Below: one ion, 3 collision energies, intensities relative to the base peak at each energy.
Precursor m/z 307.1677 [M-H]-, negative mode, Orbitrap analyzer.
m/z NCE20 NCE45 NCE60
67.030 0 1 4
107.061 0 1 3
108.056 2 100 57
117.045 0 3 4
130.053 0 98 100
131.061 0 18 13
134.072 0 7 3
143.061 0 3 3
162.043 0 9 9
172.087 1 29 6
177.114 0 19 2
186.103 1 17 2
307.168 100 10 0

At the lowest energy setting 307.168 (C17H19N6-) is the base peak; at the highest, 130.053 (C8H6N2-) is.
1. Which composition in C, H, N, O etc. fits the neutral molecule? C17H20N6
2. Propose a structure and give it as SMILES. Cc1nccc(N2CCN(Cc3nc4ccccc4[nH]3)CC2)n1
